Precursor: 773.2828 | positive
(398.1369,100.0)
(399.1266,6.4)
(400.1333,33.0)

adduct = [2M+Na]+
neutral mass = 375.1462
formula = C18H22ClN5O2
instrument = Bruker timsTOF Pro 2
collision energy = 40 eV
ccs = 261.7
